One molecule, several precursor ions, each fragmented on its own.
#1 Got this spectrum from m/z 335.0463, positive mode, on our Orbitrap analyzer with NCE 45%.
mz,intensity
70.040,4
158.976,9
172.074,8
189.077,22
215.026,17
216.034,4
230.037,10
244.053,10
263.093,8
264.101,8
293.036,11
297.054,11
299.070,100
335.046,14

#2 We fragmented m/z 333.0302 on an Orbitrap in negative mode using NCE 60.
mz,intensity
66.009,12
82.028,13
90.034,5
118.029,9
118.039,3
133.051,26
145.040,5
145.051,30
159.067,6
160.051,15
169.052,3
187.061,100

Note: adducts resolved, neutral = 334.0390 from 335.0463 as [M+H]+; 334.0375 from 333.0302 as [M-H]-.
Q: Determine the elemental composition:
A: C15H12Cl2N4O
Q: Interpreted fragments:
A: from the [M+H]+ precursor, 299.070 C15H12ClN4O+, 293.036 C13H11Cl2N4+, 230.037 C13H9ClNO+, 215.026 C13H8ClO+, 189.077 C9H9N4O+
Q: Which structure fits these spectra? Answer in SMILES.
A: C1(=O)CCCC2=C1C(c1ccc(Cl)cc1Cl)n1ncnc1N2
